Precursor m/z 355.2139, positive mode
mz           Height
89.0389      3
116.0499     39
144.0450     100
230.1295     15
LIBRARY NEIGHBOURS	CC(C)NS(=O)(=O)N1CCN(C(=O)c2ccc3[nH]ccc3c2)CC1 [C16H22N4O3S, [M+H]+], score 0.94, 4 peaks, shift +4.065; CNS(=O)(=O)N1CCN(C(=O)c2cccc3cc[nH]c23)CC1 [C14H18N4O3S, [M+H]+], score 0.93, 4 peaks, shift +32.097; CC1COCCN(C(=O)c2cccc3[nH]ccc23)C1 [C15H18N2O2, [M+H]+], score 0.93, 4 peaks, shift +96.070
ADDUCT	[M+H]+
FORMULA	C20H26N4O2
FRAGMENTS	230.1295 C13H16N3O+, 144.0450 C9H6NO+, 116.0499 C8H6N+
NAME	N-cyclohexyl-4-(1H-indole-5-carbonyl)piperazine-1-carboxamide
SMILES	[nH]1ccc2cc(C(=O)N3CCN(C(=O)NC4CCCCC4)CC3)ccc12
INSTRUMENT	Bruker timsTOF Pro 2
COLLISION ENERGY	20/40/60 eV combined
CCS	190.9
